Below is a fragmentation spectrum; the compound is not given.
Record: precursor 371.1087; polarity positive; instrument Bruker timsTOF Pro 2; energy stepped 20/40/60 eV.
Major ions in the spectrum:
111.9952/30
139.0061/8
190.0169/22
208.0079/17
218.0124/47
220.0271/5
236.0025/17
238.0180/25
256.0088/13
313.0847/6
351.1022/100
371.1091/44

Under [M+H]+, neutral M equals 371.1087 - 1.0073 = 370.1014 Da.
How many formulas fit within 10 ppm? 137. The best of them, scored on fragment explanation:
C18H21Cl2FN2O -0.2 ppm, 100%
C17H21ClFN2O2P +0.3 ppm, 100%
C16H17ClF2N4O2 +1.7 ppm, 98%
Product-ion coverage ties C16H17ClF2N4O2 with C18H21Cl2FN2O; formula assigned as C16H17ClF2N4O2 (+1.7 ppm, RDBE 9).
The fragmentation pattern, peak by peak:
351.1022 C16H17ClFN4O2+, loss of hydrogen fluoride (FH)
313.0847 C16H14ClN4O+, loss of F2H4O
256.0088 C10H5ClF2N3O+, loss of C6H13NO
238.0180 C10H6ClFN3O+, loss of C6H12FNO
236.0025 C10H4ClFN3O+, loss of C6H14FNO
220.0271 C10H7ClN3O+, loss of C6H11F2NO
190.0169 C9H5ClN3+, loss of C7H13F2NO2
Fragment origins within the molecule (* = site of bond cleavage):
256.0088 *C(=O)c1cnn(-c2ncccc2Cl)c1C(F)F
Final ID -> O=C(c1cnn(-c2ncccc2Cl)c1C(F)F)N1CC(O)C(CC)C1 | C16H17ClF2N4O2
